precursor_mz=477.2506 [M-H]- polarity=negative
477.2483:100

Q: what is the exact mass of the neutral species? 478.2580. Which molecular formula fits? C27H34N4O4. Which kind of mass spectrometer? Orbitrap ID-X. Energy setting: NCE 20.
